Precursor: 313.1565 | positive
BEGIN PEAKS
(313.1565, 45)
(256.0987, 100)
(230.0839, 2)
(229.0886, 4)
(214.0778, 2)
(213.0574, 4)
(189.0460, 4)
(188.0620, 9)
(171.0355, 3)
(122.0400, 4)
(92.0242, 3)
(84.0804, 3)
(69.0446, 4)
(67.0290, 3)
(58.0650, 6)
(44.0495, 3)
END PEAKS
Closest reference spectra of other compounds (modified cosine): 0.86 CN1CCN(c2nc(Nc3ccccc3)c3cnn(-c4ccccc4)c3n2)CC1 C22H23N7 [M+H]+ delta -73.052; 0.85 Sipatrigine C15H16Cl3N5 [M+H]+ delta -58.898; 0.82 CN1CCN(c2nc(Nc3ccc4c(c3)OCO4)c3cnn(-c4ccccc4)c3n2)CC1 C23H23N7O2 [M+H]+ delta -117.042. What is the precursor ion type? [M+H]+. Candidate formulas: C8H21FN8O2S (0.0 ppm), C15H27ClF2S (+0.7 ppm), C16H17FN6 (-2.1 ppm), C11H26ClN4O2P (+3.3 ppm); 19 CHNOPSFCl formulas within 5 ppm. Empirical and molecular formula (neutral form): C16H17FN6. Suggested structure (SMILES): C1CN(C)CCN1c1nc(N)c(C#N)c(-c2ccc(F)cc2)n1. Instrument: Orbitrap ID-X. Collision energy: NCE 20/30/60 merged.
